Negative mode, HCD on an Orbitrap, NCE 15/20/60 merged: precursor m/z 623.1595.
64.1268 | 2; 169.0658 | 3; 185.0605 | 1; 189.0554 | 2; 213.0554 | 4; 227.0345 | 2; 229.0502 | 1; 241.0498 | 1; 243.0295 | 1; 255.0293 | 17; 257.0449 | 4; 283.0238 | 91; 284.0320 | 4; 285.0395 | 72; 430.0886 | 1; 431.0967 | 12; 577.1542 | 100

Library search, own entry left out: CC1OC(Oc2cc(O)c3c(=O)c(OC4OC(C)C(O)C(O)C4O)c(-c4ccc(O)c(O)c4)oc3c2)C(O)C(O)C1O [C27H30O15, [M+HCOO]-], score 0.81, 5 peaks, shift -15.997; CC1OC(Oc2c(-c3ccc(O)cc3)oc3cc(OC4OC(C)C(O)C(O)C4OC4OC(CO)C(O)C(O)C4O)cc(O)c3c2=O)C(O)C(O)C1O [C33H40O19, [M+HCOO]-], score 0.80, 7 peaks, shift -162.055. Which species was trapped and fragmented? [M+HCOO]-. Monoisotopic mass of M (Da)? 578.1636. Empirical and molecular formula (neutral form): C27H30O14. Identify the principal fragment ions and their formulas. 577.1542 C27H29O14-, 285.0395 C15H9O6-, 283.0238 C15H7O6-. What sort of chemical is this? Phenylpropanoids and polyketides > Flavonoids > Flavonoid glycosides. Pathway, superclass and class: Shikimates and Phenylpropanoids / Flavonoids. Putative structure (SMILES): CC1OC(Oc2cc(O)c3c(=O)c(OC4OC(C)C(O)C(O)C4O)c(-c4ccc(O)cc4)oc3c2)C(O)C(O)C1O. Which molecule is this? Kaempferitrin. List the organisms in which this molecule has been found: Arabidopsis thaliana, Chenopodiastrum murale, Justicia spicigera, Humulus lupulus and others.
